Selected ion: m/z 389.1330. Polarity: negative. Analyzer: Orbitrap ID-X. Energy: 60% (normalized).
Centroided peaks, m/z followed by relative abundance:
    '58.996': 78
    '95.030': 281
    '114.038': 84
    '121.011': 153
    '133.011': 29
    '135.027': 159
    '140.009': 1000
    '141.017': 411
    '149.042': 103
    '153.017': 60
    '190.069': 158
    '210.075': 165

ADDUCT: [M-H]-
FORMULA: C20H23FN2O3S
SMILES: COc1ccc(NC(=O)N2CCSC(c3ccccc3F)CC2)cc1OC
